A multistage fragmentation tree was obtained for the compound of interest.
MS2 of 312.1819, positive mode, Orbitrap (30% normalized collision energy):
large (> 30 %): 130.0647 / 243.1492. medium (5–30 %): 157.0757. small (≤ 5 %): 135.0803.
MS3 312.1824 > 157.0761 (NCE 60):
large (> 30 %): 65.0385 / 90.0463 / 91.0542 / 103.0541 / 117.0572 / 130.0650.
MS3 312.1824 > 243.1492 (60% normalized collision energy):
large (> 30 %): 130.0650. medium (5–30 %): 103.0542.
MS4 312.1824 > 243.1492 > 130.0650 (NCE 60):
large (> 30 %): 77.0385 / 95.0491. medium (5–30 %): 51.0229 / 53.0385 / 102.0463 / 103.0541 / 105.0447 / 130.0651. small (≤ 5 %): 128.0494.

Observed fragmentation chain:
C17H22N5O+ -(C7H13N3O)-> C10H9N2+
C17H22N5O+ -(C2H3N3)-> C15H19N2O+ -(C6H11NO)-> C9H8N+
Which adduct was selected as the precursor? [M+H]+
Which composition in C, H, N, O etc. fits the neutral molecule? C17H21N5O
Suggested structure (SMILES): CC(C)C(Cn1ccnn1)NC(=O)Cn1ccc2ccccc21
